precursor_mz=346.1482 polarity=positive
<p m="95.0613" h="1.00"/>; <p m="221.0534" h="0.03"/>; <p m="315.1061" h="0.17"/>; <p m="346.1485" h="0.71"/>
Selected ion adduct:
[M+H]+
Neutral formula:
C17H17F2N5O
Major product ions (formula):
315.1061 C16H13F2N4O+
Suggested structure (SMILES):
Cc1cc(C(=O)N(C)Cc2nccn2C)nn1-c1ccc(F)cc1F
Compound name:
1-(2,4-difluorophenyl)-N,5-dimethyl-N-[(1-methyl-1H-imidazol-2-yl)methyl]-1H-pyrazole-3-carboxamide
MS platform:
Bruker timsTOF Pro 2
Energy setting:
20 eV
Collision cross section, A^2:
181.8
